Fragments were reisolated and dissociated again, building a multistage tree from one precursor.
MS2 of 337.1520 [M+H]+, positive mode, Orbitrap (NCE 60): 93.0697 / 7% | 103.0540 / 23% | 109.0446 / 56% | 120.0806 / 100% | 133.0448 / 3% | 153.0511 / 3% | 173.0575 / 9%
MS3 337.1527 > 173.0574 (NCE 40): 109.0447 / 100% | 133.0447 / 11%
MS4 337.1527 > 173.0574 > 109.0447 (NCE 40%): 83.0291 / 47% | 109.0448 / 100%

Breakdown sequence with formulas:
C18H20F3N2O+ -(C9H12N2O)-> C9H8F3+
Formula: C18H19F3N2O
Smiles: NC(CNC(=O)CC(c1ccccc1)C(F)(F)F)c1ccccc1
